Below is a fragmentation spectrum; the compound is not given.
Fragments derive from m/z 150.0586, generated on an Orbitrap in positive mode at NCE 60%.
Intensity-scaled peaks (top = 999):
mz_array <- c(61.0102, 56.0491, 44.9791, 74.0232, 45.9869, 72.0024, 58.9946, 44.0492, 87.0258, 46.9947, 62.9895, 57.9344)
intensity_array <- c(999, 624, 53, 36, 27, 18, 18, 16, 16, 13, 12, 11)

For [M+H]+ the neutral molecule weighs 150.0586 - 1.0073 = 149.0513.
Candidates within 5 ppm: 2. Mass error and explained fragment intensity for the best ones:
C3H5F2N5 +0.1 ppm, 35%
C5H11NO2S +1.8 ppm, 99%
C5H11NO2S explains m/z 61.0102 as C2H5S+, a fragment for which C3H5F2N5 has no subformula.
The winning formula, C5H11NO2S, shows a +1.8 ppm deviation and RDBE 1.
Working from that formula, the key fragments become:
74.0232 C2H4NO2+, loss of C3H8S
61.0102 C2H5S+, loss of C3H7NO2
56.0491 C3H6N+, loss of C2H6O2S
44.9791 CHS+, loss of C4H11NO2
Here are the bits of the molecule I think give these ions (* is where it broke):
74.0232 *C(N)C(=O)O
56.0491 *CCC(*)N
What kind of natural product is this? Amino acids and Peptides > Small peptides > Aminoacids
In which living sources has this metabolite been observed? Caenorhabditis elegans, Homo sapiens, Escherichia coli and 19 more
The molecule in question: methionine (C5H11NO2S), SMILES C(=O)(O)C(N)CCSC.
